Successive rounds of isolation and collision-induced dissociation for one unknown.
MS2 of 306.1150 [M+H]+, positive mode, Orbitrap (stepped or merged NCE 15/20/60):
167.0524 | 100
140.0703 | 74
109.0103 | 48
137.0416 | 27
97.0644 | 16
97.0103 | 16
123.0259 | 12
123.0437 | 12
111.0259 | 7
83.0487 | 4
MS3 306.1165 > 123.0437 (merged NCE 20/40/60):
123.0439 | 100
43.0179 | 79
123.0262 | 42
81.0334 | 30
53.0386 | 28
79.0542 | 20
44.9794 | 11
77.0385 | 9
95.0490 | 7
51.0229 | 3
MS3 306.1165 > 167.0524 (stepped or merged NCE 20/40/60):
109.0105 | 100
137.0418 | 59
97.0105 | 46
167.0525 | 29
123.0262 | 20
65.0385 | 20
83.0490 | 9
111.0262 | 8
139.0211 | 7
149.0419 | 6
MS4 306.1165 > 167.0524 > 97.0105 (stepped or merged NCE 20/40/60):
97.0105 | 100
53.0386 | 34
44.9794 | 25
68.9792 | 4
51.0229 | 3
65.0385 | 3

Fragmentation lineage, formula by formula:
C16H20NO3S+ -(C9H13NOS)-> C7H7O2+
C16H20NO3S+ -(C7H9NO2)-> C9H11OS+ -(C4H6O)-> C5H5S+
Question: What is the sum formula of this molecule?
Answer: C16H19NO3S
Question: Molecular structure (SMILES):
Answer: Cc1cc(C(=O)NC2(c3cccs3)CCOCC2)c(C)o1
